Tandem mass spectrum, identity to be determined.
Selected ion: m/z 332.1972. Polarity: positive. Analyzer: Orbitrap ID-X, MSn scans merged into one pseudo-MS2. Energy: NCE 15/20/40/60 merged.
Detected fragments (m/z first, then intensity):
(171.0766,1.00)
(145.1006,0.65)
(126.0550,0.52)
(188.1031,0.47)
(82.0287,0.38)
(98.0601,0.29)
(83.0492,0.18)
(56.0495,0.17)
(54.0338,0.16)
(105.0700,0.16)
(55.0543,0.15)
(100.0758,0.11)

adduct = [M+H]+
fragments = 188.1031 C7H14N3O3+; 171.0766 C7H11N2O3+; 126.0550 C6H8NO2+; 98.0601 C5H8NO+; 83.0492 C5H7O+; 82.0287 C4H4NO+; 56.0495 C3H6N+; 54.0338 C3H4N+
formula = C18H25N3O3
rdbe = 8
groups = amide; urea; benzene ring
smiles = Cc1ccc2c(c1)C(NC(=O)NCC1CCC(C(N)=O)O1)C(C)C2
